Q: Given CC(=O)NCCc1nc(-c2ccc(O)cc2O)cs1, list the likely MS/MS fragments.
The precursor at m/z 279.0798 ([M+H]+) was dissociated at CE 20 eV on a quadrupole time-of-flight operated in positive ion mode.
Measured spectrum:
+++ (30-100%): [220.0433 [C11H10NO2S+]]
++ (5-30%): [222.0404 / 237.0698 [C11H13N2O2S+] / 279.0801 [C13H15N2O3S+]]
Ion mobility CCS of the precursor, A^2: 160.6
